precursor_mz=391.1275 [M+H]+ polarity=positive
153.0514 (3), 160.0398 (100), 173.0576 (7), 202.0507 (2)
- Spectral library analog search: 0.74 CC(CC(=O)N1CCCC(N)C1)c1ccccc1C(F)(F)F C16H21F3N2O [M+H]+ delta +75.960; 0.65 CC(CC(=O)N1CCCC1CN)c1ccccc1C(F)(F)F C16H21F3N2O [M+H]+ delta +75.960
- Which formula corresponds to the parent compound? C20H17F3N2O3
- In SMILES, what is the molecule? O=C(CCN1C(=O)c2ccccc2C1=O)NCCc1ccc(C(F)(F)F)cc1
- MS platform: Bruker timsTOF Pro 2
- CE: 40 eV
- CCS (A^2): 184.6
